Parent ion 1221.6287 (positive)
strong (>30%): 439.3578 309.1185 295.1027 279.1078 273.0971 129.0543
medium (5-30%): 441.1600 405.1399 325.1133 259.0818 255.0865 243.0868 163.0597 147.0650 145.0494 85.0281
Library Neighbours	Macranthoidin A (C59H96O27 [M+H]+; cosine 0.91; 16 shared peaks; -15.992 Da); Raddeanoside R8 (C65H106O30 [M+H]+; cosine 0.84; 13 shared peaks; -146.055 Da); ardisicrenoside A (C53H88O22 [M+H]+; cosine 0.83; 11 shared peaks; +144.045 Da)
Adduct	[M+H]+
Formula	C59H96O26
Class	Lipids and lipid-like molecules / Prenol lipids
Smiles	CC1OC(OC2C(CO)OC(OCC3OC(OC(=O)C45CCC(C)(C)CC4C4=CCC6C7(C)CCC(OC8OCC(O)C(O)C8OC8OC(CO)C(O)C(O)C8O)C(C)(C)C7CCC6(C)C4(C)CC5)C(O)C(O)C3O)C(O)C2O)C(O)C(O)C1O
Name	Ciwujianoside A1
Reported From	Eleutherococcus senticosus, Anemone flaccida, Caulophyllum thalictroides
Instrument	Orbitrap ID-X
Collision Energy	NCE 15%
